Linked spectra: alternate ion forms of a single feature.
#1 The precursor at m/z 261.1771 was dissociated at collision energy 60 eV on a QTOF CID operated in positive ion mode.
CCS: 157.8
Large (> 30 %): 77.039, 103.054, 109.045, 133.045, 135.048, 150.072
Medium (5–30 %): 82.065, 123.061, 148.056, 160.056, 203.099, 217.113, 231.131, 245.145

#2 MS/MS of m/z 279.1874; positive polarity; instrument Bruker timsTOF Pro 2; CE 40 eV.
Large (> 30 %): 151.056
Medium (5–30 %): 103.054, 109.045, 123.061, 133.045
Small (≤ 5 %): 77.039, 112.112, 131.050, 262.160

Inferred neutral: 278.1804 from 261.1771 as [M+H-H2O]+, 278.1801 from 279.1874 as [M+H]+
1. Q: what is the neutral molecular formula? C16H23FN2O
2. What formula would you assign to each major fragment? from the [M+H]+ precursor, 151.056 C9H8FO+; 133.045 C9H6F+; 123.061 C8H8F+; 109.045 C7H6F+; 103.054 C8H7+
3. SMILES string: CCc1ccc(F)cc1C(=O)N1CCCCC1CCN
